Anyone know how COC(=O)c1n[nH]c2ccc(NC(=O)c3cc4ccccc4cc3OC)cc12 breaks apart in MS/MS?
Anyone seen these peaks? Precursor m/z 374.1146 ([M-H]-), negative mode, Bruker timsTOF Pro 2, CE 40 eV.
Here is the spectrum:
Large [>30%]:
189.0544 216.0421 [C10H6N3O3-]
Medium [5-30%]:
359.0913 [C20H13N3O4-] 374.1156 [C21H16N3O4-]
Small [<5%]:
131.0489 301.0865 358.0827 [C20H12N3O4-]
CCS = 188.4
